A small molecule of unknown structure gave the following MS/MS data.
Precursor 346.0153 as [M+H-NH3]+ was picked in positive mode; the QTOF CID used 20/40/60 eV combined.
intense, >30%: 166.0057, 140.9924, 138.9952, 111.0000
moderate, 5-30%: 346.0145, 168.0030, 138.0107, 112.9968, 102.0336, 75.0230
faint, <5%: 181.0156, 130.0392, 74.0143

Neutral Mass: 362.0337
Precursor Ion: C16H10Cl2N3O2+
Fragments: 166.0057 C8H5ClNO+, 138.9952 C7H4ClO+, 111.0000 C6H4Cl+, 102.0336 C7H4N+, 75.0230 C6H3+
Formula: C16H12Cl2N4O2
Rdbe: 12
Groups: amide, aniline nitrogen, benzene ring, aryl chloride
Smiles: C(N)(=O)c1ccc(Cl)cc1NCc1noc(-c2cccc(Cl)c2)n1
